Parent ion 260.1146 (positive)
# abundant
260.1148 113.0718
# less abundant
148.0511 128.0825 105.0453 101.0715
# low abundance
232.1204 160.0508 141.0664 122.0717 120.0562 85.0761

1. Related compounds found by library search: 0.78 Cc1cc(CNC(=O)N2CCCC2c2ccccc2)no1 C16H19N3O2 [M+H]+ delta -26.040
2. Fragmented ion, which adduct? [M+H]+
3. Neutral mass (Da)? 259.1069
4. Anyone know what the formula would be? C12H13N5O2
5. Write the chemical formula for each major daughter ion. 232.1204 C11H14N5O+, 160.0508 C8H6N3O+, 148.0511 C7H6N3O+, 113.0718 C5H9N2O+, 101.0715 C4H9N2O+
6. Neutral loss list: CO (carbon monoxide) to 232.1204
7. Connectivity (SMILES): O=C1NCCCN1Cc1nc(-c2ccccn2)no1
8. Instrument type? Bruker timsTOF Pro 2
9. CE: 20 eV
10. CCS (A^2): 159.1
